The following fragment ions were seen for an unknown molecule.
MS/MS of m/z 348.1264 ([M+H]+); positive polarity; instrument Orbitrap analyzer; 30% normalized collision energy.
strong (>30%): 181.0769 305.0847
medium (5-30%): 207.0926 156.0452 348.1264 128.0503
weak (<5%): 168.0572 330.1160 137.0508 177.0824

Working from [M+H]+: M = 348.1264 - 1.0073 = 347.1191 Da.
Accurate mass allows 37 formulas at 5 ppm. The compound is C18H19ClFN3O (-2.7 ppm, 10 rings plus double bonds).
Can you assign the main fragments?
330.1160 C18H18ClFN3+, loss of water (H2O)
305.0847 C16H15ClFN2O+, loss of C2H5N
207.0926 C11H12FN2O+, loss of C7H8ClN
181.0769 C9H10FN2O+, loss of C9H10ClN
168.0572 C9H11ClN+, loss of C9H9FN2O
Annotation: Cc1cc(C(=O)N2CCN(c3cc(Cl)ccc3C)CC2)ncc1F, C18H19ClFN3O
